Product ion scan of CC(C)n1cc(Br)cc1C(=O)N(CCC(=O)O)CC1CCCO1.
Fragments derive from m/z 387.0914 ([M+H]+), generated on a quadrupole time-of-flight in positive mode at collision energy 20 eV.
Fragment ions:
[
(114.092,6) <C6H12NO+>
(156.103,4) <C8H14NO2+>
(171.940,3) <C5H3BrNO+>
(182.082,2) <C9H12NO3+>
(200.092,10) <C9H14NO4+>
(213.987,100) <C8H9BrNO+>
(387.092,33) <C16H24BrN2O4+>
]
Ion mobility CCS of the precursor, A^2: 182.4
